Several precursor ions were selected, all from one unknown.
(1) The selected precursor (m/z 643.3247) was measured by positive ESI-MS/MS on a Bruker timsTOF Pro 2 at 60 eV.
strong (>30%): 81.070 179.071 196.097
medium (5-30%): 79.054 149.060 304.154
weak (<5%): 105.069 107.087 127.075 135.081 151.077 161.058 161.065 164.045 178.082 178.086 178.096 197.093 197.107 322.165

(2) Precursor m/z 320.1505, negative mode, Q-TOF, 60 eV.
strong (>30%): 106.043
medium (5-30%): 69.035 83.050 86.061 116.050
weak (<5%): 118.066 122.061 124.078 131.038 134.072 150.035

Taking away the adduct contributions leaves 321.1587 from 643.3247 as [2M+H]+; 321.1578 from 320.1505 as [M-H]-.
- Elemental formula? C17H23NO5
- Major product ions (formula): from the [2M+H]+ precursor, 304.154 C17H22NO4+; 196.097 C10H14NO3+; 179.071 C10H11O3+; 149.060 C9H9O2+; 81.070 C6H9+
- Inferred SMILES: COc1cc(C(=O)O)ccc1CCNC(=O)C1CCC(O)CC1
